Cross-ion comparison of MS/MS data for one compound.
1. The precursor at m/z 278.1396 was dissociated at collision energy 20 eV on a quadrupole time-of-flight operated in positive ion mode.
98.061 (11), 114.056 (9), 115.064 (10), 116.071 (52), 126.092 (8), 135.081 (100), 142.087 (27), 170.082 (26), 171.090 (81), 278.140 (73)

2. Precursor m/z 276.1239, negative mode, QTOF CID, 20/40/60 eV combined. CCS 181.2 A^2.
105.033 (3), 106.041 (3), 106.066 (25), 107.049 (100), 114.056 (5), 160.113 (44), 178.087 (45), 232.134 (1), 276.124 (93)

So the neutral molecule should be 277.1323 from 278.1396 as [M+H]+; 277.1312 from 276.1239 as [M-H]-.
Formula: C15H19NO4
Fragments: from the [M+H]+ precursor, 171.090 C8H13NO3+, 170.082 C8H12NO3+, 142.087 C7H12NO2+, 135.081 C9H11O+, 116.071 C5H10NO2+
Smiles: Cc1ccc(OC(C)C(=O)N2CCC(C(=O)O)C2)cc1
